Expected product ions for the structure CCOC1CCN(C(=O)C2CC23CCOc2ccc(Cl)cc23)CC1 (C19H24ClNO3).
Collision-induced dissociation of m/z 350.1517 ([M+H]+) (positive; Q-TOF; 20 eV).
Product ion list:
84.082 12 C5H10N+
130.123 22 C7H16NO+
185.060 10 C12H9O2+
193.042 9 C11H10ClO+
203.026 2 C12H8ClO+
221.037 100 C12H10ClO2+
304.110 63 C17H19ClNO2+
332.142 18 C19H23ClNO2+
350.152 93 C19H25ClNO3+
CCS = 185.0
